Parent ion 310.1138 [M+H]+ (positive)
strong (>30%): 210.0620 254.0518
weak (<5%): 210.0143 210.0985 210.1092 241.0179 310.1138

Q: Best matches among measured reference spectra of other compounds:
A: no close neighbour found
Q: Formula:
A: C12H15N5O5
Q: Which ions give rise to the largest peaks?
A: 254.0518 C8H8N5O5+, 210.0620 C7H8N5O3+
Q: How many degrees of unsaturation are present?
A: 8
Q: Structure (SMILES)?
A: CC(C)(C)OC(=O)Nc1nc(=O)c2ncn(CC(=O)O)c2[nH]1
Q: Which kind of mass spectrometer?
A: Orbitrap ID-X
Q: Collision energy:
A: 15% (normalized)
